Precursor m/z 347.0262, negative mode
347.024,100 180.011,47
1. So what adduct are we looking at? [M-H]-
2. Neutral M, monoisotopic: 348.0335
3. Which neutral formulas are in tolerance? C16H13ClN2O3S (-0.2 ppm), C24H9ClO (-2.1 ppm), C9H13ClN8OS2 (-2.2 ppm); 70 CHNOPSFCl formulas within 5 ppm
4. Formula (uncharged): C16H13ClN2O3S
5. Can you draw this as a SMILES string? Cc1ccc(NC(=O)c2c(O)c3sccc3n(C)c2=O)c(Cl)c1
6. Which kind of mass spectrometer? Orbitrap ID-X
7. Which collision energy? 20% (normalized)
